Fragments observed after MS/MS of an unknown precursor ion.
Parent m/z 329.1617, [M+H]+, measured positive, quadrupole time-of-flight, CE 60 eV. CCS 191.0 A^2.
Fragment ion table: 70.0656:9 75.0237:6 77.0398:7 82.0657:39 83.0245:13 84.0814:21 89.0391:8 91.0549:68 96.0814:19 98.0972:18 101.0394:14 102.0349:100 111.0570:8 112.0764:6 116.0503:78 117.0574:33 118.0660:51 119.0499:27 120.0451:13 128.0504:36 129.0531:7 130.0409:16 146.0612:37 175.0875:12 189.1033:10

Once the [M+H]+ adduct is accounted for, M = 329.1617 - 1.0073 = 328.1544 Da.
Of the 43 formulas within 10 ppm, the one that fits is C17H20N4O3 (+2.7 ppm, RDBE 10).
So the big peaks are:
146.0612 C9H8NO+, loss of C8H13N3O2
128.0504 C9H6N+, loss of C8H15N3O3
118.0660 C8H8N+, loss of C9H13N3O3
116.0503 C8H6N+, loss of C9H15N3O3
102.0349 C7H4N+, loss of C10H17N3O3
91.0549 C7H7+, loss of C10H14N4O3
82.0657 C5H8N+, loss of C12H13N3O3
Fragments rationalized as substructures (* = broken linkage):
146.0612 *CCOc1ccc(C#N)cc1
102.0349 *c1ccc(C#N)cc1
Which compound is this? 4-{2-[(2R,6R)-2-methyl-6-(3-methyl-1,2,4-oxadiazol-5-yl)morpholin-4-yl]ethoxy}benzonitrile, C17H20N4O3, SMILES Cc1noc(C2CN(CCOc3ccc(C#N)cc3)CC(C)O2)n1.
